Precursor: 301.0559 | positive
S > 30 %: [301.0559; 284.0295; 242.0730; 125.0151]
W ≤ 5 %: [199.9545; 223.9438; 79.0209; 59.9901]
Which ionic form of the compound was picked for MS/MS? [M+H]+. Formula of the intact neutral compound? C16H13ClN2S. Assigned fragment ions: 284.0295 C16H11ClNS+, 242.0730 C15H13ClN+, 125.0151 C7H6Cl+. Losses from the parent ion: H3N (ammonia) to 284.0295. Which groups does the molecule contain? benzene ring; indole; aryl chloride. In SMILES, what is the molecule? NC(=S)c1cn(Cc2ccc(Cl)cc2)c2ccccc12. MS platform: Orbitrap ID-X. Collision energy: NCE 20.
